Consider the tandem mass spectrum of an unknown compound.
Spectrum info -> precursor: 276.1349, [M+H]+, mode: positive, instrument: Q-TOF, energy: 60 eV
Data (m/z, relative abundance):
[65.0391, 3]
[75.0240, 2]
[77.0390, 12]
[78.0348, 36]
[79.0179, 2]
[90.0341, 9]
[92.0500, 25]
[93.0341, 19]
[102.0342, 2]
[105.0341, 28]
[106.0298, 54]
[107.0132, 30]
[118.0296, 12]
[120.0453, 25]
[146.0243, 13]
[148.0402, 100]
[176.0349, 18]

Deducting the [M+H]+ adduct from the precursor gives 276.1349 - 1.0073 = 275.1276 Da.
Only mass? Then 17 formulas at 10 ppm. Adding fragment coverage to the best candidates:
C14H17N3O3 +2.3 ppm, 100%
C9H18ClN7O +5.4 ppm, 66%
C8H18N7O2P +6.0 ppm, 67%
C14H17N3O3 was retained as the molecular formula: +2.3 ppm, RDBE 8, best fragment agreement.
Observed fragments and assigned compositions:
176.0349 C9H6NO3+, loss of C5H12N2
148.0402 C8H6NO2+, loss of C6H12N2O
146.0243 C8H4NO2+, loss of C6H14N2O
120.0453 C7H6NO+, loss of C7H12N2O2
106.0298 C6H4NO+, loss of C8H14N2O2
105.0341 C7H5O+, loss of C7H13N3O2; benzoyl
93.0341 C6H5O+, loss of C8H13N3O2
92.0500 C6H6N+, loss of C8H12N2O3
78.0348 C5H4N+, loss of C9H14N2O3
Output: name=8-(3-methylpiperazine-1-carbonyl)-3,4-dihydro-2H-1,4-benzoxazin-3-one; formula=C14H17N3O3; smiles=CC1CN(C(=O)c2cccc3c2OCC(=O)N3)CCN1
